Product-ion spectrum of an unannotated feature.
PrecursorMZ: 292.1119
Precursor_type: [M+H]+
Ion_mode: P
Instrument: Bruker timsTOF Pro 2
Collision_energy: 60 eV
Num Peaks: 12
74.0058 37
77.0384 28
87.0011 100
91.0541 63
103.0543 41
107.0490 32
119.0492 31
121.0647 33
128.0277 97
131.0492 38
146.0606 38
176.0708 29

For [M+H]+ the neutral molecule weighs 292.1119 - 1.0073 = 291.1046.
Taking C14H17N3O2S from the 36 candidates at 10 ppm (+1.6 ppm error, RDBE 8).
How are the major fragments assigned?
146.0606 C9H8NO+, loss of C5H10N2OS
128.0277 C4H6N3S+, loss of C10H12O2
103.0543 C8H7+, loss of C6H11N3O2S
91.0541 C7H7+, loss of C7H11N3O2S; benzyl/tropylium
87.0011 C2H3N2S+, loss of C12H15NO2
Here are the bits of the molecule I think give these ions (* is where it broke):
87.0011 *c1nsc(*)n1
With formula C14H17N3O2S, the structure that explains the spectrum is COc1cc2c(cc1OC)CN(c1nc(C)ns1)CC2.
